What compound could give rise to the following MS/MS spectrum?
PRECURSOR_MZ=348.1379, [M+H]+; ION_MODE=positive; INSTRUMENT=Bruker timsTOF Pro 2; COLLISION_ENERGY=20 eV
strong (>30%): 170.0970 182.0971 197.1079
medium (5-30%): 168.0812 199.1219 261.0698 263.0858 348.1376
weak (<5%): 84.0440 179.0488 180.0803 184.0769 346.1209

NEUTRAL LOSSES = C4H9NO (morpholine) to 261.0698
FORMULA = C17H21N3O3S
SMILES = O=S(=O)(N1CC=C(c2c[nH]c3ccccc23)CC1)N1CCOCC1
